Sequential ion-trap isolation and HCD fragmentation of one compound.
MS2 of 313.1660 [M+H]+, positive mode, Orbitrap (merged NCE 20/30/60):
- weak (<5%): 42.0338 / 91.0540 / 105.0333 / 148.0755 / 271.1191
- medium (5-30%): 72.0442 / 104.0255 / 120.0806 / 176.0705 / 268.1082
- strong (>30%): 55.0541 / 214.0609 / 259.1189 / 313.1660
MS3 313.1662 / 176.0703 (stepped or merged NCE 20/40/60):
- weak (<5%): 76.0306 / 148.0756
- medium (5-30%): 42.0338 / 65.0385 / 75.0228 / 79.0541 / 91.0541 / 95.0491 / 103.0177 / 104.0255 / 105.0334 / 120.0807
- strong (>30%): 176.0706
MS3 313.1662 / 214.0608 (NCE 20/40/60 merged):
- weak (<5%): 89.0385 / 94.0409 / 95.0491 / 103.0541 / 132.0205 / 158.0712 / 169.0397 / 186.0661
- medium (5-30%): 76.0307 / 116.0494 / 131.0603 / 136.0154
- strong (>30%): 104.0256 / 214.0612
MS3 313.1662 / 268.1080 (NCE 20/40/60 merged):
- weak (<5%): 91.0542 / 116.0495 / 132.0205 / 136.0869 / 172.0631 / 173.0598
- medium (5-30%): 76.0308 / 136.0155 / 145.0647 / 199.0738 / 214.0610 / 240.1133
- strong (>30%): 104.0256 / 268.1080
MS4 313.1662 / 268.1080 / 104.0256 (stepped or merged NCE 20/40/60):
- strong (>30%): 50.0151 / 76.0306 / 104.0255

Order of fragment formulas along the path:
C17H21N4O2+, minus C7H11N3 gives C10H10NO2+
C17H21N4O2+, minus C6H13N gives C11H8N3O2+
C17H21N4O2+, minus C2H7N gives C15H14N3O2+, minus C8H10N3O gives C7H4O+
Suggest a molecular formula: C17H20N4O2. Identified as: N4-[1-(cyclopropylmethyl)-1H-pyrazol-4-yl]-N1,N1-dimethylbenzene-1,4-dicarboxamide. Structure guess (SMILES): CN(C)C(=O)c1ccc(C(=O)Nc2cnn(CC3CC3)c2)cc1.
